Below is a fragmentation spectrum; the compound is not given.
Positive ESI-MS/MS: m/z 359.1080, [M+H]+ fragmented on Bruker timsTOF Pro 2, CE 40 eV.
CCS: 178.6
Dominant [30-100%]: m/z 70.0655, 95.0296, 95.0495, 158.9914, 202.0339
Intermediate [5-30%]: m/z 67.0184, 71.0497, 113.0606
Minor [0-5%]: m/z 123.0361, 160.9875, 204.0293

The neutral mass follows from [M+H]+ as 359.1080 - 1.0073 = 358.1007 Da.
Only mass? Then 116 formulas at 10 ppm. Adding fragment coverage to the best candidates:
C14H17F2N4O3P +0.3 ppm, 100%
C15H19FN2O5S +2.4 ppm, 100%
C13H21F3N2O2S2 +3.0 ppm, 100%
Coverage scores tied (C15H19FN2O5S, C14H17F2N4O3P); formula set to C15H19FN2O5S (+2.4 ppm, RDBE 7).
Proposed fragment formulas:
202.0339 C8H9FNO2S+, loss of C7H11NO3
158.9914 C6H4FO2S+, loss of C9H16N2O3
95.0495 C6H7O+, loss of C9H13FN2O4S
95.0296 C6H4F+, loss of C9H16N2O5S
70.0655 C4H8N+, loss of C11H12FNO5S
Substructures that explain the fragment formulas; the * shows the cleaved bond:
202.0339 *C(C)NS(=O)(=O)c1ccc(F)cc1
158.9914 *S(=O)(=O)c1ccc(F)cc1
95.0495 *C(=O)CC1(*)CCC1
95.0296 *c1ccc(F)cc1
Name: 2-{1-[2-(4-fluorobenzenesulfonamido)propanamido]cyclobutyl}acetic acid; Formula: C15H19FN2O5S; SMILES: CC(NS(=O)(=O)c1ccc(F)cc1)C(=O)NC1(CC(=O)O)CCC1
